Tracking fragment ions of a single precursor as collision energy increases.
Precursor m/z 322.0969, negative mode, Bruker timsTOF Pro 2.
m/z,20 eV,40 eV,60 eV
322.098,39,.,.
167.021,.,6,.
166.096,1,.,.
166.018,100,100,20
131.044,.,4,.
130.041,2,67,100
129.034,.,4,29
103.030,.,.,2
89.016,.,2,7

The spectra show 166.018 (C7H5ClN3-) as the strongest signal at low energy, with 130.041 (C7H4N3-) taking its place at high energy.
Fragmented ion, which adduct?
[M-H]-
Q: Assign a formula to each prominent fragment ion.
166.018 C7H5ClN3-; 130.041 C7H4N3-
Formula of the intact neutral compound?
C15H18ClN3O3
Annotated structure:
C(CNc1nc(C)c(C#N)cc1Cl)(C(=O)O)C1CCOCC1
Name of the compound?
3-[(3-chloro-5-cyano-6-methylpyridin-2-yl)amino]-2-(oxan-4-yl)propanoic acid
